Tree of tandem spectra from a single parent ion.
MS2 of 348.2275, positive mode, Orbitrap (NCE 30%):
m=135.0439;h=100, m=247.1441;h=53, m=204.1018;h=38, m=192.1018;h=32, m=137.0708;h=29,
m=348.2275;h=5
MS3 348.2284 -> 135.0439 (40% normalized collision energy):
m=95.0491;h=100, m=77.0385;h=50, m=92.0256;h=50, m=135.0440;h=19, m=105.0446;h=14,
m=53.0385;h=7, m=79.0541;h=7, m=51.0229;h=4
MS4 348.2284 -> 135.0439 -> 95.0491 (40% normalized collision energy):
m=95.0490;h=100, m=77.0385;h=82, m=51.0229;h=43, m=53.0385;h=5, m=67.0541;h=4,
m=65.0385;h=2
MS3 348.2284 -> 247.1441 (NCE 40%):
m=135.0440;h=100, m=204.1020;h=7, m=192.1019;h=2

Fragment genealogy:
C19H30N3O3+ -(C11H23N3O)-> C8H7O2+ -(C2O)-> C6H7O+
C19H30N3O3+ -(C5H11NO)-> C14H19N2O2+
ADDUCT	[M+H]+
FORMULA	C19H29N3O3
SMILES	c1ccc(C(=O)N2CCCN(CC(=O)N(CC)CC)CC2)c(OC)c1
